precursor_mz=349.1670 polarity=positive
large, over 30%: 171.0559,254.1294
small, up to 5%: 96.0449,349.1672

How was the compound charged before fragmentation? [M+H]+. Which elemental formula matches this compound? C20H20N4O2. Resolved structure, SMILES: O=C(c1ccc(-n2cccn2)cc1)N1CCC(Oc2ccccn2)CC1. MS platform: Bruker timsTOF Pro 2. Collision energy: 20 eV. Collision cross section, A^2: 185.3.
